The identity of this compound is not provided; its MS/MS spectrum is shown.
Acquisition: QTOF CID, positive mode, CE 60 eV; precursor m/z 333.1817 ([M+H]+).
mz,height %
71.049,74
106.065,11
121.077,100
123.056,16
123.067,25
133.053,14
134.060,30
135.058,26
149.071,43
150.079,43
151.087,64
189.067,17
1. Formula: C18H24N2O4
2. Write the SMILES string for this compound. CC(C)(C)C(=O)N1CCOc2ccc(NC(=O)C3CCCO3)cc21
3. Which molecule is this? N-[4-(2,2-dimethylpropanoyl)-3,4-dihydro-2H-1,4-benzoxazin-6-yl]oxolane-2-carboxamide
